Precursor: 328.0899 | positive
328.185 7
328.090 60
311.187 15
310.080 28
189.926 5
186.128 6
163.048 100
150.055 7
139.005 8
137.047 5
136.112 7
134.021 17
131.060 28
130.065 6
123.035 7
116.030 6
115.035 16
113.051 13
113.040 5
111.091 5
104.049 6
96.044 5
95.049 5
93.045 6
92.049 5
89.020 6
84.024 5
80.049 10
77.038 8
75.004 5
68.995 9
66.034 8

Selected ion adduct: [M+H]+
What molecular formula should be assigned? C14H12F3N3O3
Label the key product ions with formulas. 310.080 C14H11F3N3O2+; 163.048 C6H6F3N2+; 134.021 C5H3F3N+; 113.051 C5H6FN2+; 80.049 C5H6N+; 77.038 C6H5+; 68.995 CF3+; 66.034 C4H4N+
Which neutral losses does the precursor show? H2O (water) to 310.080
Which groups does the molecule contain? amide; benzene ring; pyrazole; trifluoromethyl
Structural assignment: Cc1cc(C(F)(F)F)nn1CC(=O)Nc1ccc2c(c1)OCO2
Which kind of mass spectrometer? Orbitrap ID-X, MSn scans merged into one pseudo-MS2
Energy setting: NCE 20/30/40/60 merged
